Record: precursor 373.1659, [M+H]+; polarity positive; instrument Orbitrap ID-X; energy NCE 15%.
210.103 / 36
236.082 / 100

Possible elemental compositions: C22H20N4O2 (0.0 ppm), C13H22FN8O2P (-0.3 ppm), C18H25FO7 (+0.5 ppm), C16H27F3O4S (+1.1 ppm), C17H28F4S2 (+4.8 ppm); 44 CHNOPSFCl formulas within 5 ppm. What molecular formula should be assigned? C22H20N4O2. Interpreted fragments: 236.082 C14H10N3O+; 210.103 C13H12N3+. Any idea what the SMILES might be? COc1ccc(CNC(=O)Nc2ccccc2-c2cn3ccccc3n2)cc1.
